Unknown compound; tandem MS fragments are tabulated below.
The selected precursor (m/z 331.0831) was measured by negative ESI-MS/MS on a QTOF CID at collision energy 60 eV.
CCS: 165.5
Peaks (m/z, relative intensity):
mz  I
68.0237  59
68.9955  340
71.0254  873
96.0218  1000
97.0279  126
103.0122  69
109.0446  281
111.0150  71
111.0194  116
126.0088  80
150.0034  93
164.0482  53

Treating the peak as [M-H]- leaves a neutral of 331.0831 + 1.0073 = 332.0904 Da.
Formula: C13H12F4N4O2, +2.2 ppm, RDBE 8 (one of 85 candidates at 10 ppm).
Major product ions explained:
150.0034 C4HF3N2O-, loss of C9H10FN2O
111.0194 C4H3N2O2-, loss of C9H8F4N2
109.0446 C7H6F-, loss of C6H5F3N4O2
71.0254 C2H3N2O-, loss of C11H8F4N2O
68.9955 CF3-, loss of C12H11FN4O2
68.0237 C2H2N3-, loss of C11H9F4NO2
Fragment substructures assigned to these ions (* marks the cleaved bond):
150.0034 *Cc1nc(C(F)(F)F)no1
109.0446 *Cc1ccc(F)cc1
68.9955 *C(F)(F)F
The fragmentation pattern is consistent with O=C(NCCc1ccc(F)cc1)NCc1nc(C(F)(F)F)no1, formula C13H12F4N4O2.
